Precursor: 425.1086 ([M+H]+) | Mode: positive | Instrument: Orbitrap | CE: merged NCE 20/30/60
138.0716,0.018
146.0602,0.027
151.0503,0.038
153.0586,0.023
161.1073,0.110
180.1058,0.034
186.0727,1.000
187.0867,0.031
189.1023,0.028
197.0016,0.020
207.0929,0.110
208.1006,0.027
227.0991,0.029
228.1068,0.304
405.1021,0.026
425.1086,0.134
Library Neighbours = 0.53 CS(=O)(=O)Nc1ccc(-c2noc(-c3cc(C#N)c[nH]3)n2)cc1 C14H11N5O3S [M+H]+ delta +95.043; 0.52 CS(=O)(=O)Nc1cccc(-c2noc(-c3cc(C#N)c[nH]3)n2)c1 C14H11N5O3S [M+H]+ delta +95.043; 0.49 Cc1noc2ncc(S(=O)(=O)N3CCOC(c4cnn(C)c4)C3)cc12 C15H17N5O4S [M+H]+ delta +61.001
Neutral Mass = 424.1017
Formula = C18H18F2N4O4S
Fragments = 207.0929 C11H12FN2O+; 187.0867 C11H11N2O+; 186.0727 C9H10F2NO+; 161.1073 C10H13N2+
Smiles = O=c1[nH]c2ccc(S(=O)(=O)N3CCN(c4ccccc4OC(F)F)CC3)cc2[nH]1
